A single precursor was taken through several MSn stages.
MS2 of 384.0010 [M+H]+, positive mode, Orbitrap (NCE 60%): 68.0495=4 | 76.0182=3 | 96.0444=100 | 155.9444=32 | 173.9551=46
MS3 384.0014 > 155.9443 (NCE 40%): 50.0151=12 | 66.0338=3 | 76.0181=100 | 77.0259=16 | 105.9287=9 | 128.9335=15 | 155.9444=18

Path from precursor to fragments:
C14H15BrN3O3S+ -(C9H12N2O3S)-> C5H3BrN+
Q: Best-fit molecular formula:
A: C14H14BrN3O3S
Q: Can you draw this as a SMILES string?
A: O=S(=O)(c1cncc(Br)c1)N1CCC(Oc2ccncc2)C1
